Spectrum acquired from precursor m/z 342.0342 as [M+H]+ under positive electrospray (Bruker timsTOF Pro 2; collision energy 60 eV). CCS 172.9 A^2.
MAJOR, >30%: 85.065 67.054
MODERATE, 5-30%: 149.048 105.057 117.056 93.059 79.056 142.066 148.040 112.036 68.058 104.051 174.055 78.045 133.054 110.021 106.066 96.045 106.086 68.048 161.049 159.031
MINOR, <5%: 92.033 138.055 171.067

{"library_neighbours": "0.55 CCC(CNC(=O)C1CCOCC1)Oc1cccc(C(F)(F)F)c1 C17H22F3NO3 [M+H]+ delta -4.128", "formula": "C14H16BrNO4", "groups": "carboxylic acid; amide; benzene ring; aryl bromide", "smiles": "Cc1c(NC(=O)C2CCCCO2)cc(Br)cc1C(=O)O"}
